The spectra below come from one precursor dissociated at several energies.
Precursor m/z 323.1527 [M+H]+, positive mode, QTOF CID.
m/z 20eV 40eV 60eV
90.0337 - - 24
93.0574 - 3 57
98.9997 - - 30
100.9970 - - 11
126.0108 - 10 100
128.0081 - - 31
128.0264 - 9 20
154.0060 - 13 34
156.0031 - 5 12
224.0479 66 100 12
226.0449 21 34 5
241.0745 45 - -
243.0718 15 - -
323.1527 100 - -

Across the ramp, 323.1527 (C17H24ClN2O2+) is the base peak at the low end and 126.0108 (C6H5ClN+) at the high end.
Fragments: 241.0745 C11H14ClN2O2+, 224.0479 C11H11ClNO2+, 154.0060 C7H5ClNO+, 128.0264 C6H7ClN+, 126.0108 C6H5ClN+, 93.0574 C6H7N+, 90.0337 C6H4N+
Formula: C17H23ClN2O2
Smiles: CCCC(=O)Nc1ccc(Cl)c(C(=O)NC2CCCCC2)c1
